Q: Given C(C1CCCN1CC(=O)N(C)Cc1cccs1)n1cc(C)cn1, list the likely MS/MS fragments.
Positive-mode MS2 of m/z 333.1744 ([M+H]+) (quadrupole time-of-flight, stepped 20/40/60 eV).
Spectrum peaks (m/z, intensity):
high	96.0814; 97.0112; 178.1345; 251.1215; 333.1746
mid	84.0810; 155.1185
low	81.0571; 94.0655; 153.1028; 221.1113; 253.1190
Ion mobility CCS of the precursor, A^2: 179.1
